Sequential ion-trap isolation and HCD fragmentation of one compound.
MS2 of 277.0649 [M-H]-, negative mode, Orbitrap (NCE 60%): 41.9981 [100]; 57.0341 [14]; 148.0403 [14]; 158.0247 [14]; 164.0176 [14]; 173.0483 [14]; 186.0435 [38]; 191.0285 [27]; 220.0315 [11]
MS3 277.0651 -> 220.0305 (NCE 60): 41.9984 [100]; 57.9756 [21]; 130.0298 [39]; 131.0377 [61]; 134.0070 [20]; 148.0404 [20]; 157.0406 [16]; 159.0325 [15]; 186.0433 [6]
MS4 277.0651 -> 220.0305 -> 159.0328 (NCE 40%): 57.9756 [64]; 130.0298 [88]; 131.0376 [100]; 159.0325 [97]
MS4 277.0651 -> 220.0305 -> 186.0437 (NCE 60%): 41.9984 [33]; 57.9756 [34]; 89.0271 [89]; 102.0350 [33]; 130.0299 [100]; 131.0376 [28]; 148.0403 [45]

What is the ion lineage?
C13H13N2O3S- -(C3H5O)-> C10H8N2O2S- -(CH3NS)-> C9H5NO2-
C13H13N2O3S- -(C3H5O)-> C10H8N2O2S- -(H2S)-> C10H6N2O2-
formula: C13H14N2O3S
smiles: CC1(O)CN(C(=O)c2ccc3c(c2)NC(=O)CS3)C1
